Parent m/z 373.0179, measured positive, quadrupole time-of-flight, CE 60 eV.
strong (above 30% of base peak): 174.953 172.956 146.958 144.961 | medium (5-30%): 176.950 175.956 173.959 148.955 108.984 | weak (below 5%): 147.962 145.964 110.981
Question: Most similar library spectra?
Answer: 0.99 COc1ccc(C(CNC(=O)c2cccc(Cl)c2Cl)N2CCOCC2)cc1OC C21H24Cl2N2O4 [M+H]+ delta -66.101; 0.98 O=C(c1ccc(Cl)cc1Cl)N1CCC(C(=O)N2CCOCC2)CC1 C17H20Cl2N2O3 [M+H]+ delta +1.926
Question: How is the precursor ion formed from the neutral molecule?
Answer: [M+H]+
Question: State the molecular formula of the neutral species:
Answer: C15H14Cl2N2O3S
Question: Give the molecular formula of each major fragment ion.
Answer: 172.956 C7H3Cl2O+, 144.961 C6H3Cl2+, 108.984 C6H2Cl+
Question: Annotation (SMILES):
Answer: c1cc(Cl)cc(Cl)c1C(=O)Nc1ccc(NS(=O)(=O)CC)cc1
Question: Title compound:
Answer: 2,4-dichloro-N-(4-ethanesulfonamidophenyl)benzamide
